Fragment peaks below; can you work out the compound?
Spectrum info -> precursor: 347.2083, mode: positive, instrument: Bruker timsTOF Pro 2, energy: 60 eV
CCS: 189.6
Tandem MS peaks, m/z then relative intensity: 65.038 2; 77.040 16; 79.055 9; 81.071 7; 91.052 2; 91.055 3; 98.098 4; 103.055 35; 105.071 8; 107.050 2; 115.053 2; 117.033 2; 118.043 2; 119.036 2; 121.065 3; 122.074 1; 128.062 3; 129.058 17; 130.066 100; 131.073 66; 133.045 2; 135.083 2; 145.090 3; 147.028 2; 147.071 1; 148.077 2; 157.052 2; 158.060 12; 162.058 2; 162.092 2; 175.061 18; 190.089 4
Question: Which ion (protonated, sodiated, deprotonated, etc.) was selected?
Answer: [M+H]+
Question: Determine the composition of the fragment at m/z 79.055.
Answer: C6H7+
Question: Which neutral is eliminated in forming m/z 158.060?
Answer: C8H19N3O2
Question: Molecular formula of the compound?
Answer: C18H26N4O3
Question: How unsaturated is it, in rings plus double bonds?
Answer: 8
Question: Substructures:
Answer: ester, methoxy, primary amine, urea, pyridine
Question: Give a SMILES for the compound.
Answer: O(C)C(=O)c1ccc(CNC(=O)NC2CCC(CN)C2)nc1C1CC1
